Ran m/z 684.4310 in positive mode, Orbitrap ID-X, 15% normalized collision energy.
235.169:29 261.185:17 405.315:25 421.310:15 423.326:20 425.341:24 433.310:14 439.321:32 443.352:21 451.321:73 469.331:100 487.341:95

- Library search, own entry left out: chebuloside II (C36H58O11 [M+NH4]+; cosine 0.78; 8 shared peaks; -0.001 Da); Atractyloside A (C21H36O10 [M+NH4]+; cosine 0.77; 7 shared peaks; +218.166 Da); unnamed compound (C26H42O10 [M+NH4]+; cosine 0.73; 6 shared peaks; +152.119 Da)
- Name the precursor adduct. [M+NH4]+
- Identify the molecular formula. C36H58O11
- Precursor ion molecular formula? C36H62NO11+
- Rings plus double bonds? 8
- Biosynthetic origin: Terpenoids > Triterpenoids
- Title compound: 3-(Hexopyranosyloxy)-2,6,23-trihydroxyolean-12-en-28-oic acid
- Report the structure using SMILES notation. C1C2C3=CCC4C5(C)CC(O)C(OC6OC(CO)C(O)C(O)C6O)C(C)(CO)C5C(O)CC4(C)C3(C)CCC2(C(=O)O)CCC1(C)C
- Found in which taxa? Planchonella obovata, Madhuca longifolia
